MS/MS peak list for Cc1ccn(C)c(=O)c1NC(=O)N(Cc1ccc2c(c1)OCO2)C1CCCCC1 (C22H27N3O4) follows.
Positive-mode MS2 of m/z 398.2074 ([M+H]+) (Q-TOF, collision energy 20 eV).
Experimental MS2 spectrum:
[135.0446,100] C8H7O2+
[165.0663,46] C8H9N2O2+
[234.1494,40] C14H20NO2+
[273.1240,14] C15H17N2O3+
[398.2083,4] C22H28N3O4+
